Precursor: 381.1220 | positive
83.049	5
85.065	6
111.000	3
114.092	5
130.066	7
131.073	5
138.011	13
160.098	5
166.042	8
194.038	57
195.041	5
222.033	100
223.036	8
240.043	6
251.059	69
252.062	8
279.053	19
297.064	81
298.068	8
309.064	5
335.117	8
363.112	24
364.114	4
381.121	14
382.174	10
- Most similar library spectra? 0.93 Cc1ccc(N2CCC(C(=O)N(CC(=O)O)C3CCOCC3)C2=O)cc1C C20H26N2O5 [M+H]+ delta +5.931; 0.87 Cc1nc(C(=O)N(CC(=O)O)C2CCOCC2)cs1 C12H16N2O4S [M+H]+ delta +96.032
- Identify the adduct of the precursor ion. [M+H]+
- Suggest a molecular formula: C18H21ClN2O5
- Fragment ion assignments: 363.112 C18H20ClN2O4+; 297.064 C13H14ClN2O4+; 251.059 C12H12ClN2O2+; 222.033 C11H9ClNO2+; 194.038 C10H9ClNO+
- Unsaturation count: 9
- Proposed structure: C1CC(C(=O)N(CC(=O)O)C2CCOCC2)C(=O)N1c1ccc(Cl)cc1
- Can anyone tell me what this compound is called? 2-{1-[1-(4-chlorophenyl)-2-oxopyrrolidin-3-yl]-N-(oxan-4-yl)formamido}acetic acid
- Instrument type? Bruker timsTOF Pro 2
- CE: stepped 20/40/60 eV
- CCS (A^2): 191.2
